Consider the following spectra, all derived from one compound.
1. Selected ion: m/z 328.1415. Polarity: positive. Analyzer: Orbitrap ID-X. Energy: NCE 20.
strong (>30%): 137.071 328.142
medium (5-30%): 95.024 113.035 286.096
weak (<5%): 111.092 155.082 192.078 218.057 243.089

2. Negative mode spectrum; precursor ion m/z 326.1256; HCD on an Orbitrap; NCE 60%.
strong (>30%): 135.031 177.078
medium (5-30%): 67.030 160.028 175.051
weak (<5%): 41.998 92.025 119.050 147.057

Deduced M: 327.1342 from 328.1415 as [M+H]+, 327.1329 from 326.1256 as [M-H]-.
FORMULA: C16H17N5O3
FRAGMENTS: from the [M-H]- precursor, 175.051 C9H7N2O2-, 160.028 C8H4N2O2-, 67.030 C3H3N2-
SMILES: COc1cccc(-c2nnc(NC(=O)c3ccnn3C(C)C)o2)c1
